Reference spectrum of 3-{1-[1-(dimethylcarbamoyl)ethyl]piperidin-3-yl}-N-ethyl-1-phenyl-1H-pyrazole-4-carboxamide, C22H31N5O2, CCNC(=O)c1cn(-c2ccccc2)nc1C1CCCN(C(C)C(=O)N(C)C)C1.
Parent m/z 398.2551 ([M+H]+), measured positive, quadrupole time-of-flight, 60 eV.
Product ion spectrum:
ms2 <- data.frame(mz = c(106.0658, 157.0775, 182.0904, 185.0717, 194.0839, 195.0918, 197.1077, 208.0986, 209.0709, 209.1079, 211.0865, 211.1230, 225.1013, 237.1025, 252.1137, 280.1443, 325.2022),
  intensity = c(15, 18, 19, 27, 16, 38, 13, 10, 15, 100, 11, 27, 15, 82, 12, 37, 11))
